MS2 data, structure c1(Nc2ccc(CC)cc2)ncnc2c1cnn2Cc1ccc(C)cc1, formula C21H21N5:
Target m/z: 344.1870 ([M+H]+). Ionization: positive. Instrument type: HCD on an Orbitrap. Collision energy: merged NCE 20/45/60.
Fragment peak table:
30-100%: 240.124 [C13H14N5+], 344.187 [C21H22N5+]
5-30%: 105.069 [C8H9+]
0-5%: 212.093 [C11H10N5+], 225.101 [C12H11N5+]
